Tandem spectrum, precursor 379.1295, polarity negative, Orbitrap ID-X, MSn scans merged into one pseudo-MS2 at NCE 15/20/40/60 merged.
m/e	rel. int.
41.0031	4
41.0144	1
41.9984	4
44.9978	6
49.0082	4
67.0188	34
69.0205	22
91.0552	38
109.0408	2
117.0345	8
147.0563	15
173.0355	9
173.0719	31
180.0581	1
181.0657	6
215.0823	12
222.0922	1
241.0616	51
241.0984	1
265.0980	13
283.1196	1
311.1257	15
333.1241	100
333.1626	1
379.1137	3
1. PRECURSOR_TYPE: [M+HCOO]-
2. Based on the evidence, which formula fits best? C20H18N2O3
3. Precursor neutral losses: CH2O2 (formic acid from the adduct) to 333.1241
4. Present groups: amide, benzene ring, furan
5. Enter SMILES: c1ccoc1C(=O)Nc1ccc(C)c(NC(=O)Cc2ccccc2)c1
